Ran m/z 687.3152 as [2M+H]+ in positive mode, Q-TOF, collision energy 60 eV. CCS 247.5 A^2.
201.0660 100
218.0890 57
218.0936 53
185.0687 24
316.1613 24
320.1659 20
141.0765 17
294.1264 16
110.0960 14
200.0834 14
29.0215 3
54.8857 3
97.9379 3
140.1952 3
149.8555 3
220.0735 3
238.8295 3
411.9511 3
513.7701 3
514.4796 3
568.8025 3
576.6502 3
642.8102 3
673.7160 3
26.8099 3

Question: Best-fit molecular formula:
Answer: C18H21N3O4
Question: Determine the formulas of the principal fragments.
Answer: 218.0936 C11H12N3O2+; 201.0660 C11H9N2O2+; 200.0834 C11H10N3O+; 110.0960 C7H12N+
Question: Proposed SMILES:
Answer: c1(-n2ccc(C(=O)O)n2)cccc(CNC(=O)CC2CCCCO2)c1
